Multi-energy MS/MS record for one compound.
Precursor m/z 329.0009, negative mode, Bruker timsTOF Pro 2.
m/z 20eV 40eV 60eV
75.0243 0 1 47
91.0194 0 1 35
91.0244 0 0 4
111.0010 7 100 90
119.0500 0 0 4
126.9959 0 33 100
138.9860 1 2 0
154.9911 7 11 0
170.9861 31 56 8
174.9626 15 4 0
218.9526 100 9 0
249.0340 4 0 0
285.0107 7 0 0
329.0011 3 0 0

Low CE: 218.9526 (C7H4ClO4S-) most intense. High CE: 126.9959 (C6H4ClO-) most intense.
Fragmented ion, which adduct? [M-H]-
Based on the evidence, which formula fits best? C12H11ClN2O5S
Enter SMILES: CCc1oncc1NS(=O)(=O)c1ccc(C(=O)O)c(Cl)c1
